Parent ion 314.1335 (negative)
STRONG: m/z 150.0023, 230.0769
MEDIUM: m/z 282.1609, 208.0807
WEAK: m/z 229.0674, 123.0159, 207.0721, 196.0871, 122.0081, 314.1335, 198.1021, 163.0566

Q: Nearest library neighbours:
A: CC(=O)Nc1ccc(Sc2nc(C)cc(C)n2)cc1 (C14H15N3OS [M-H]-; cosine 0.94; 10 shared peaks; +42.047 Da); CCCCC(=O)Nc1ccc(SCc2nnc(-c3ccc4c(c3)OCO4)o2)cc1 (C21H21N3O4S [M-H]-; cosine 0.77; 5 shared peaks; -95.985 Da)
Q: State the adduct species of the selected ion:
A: [M-H]-
Q: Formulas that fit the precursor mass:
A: C17H21N3OS (+0.8 ppm), C13H24ClF2NO3 (-1.6 ppm), C14H19F2N3O3 (+4.2 ppm), C19H22ClNO (+5.7 ppm), C10H18FN9S (+5.7 ppm); 36 CHNOPSFCl formulas within 10 ppm
Q: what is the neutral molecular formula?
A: C17H21N3OS
Q: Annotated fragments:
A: 230.0769 C12H12N3S-, 208.0807 C11H14NOS-, 207.0721 C11H13NOS-, 150.0023 C7H4NOS-, 123.0159 C6H5NS-
Q: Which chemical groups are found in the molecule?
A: amide, benzene ring, pyrimidine
Q: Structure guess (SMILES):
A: CCC(C)C(=O)Nc1ccc(Sc2nc(C)cc(C)n2)cc1
Q: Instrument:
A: Bruker timsTOF Pro 2
Q: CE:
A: 40 eV
Q: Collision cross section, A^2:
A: 187.4
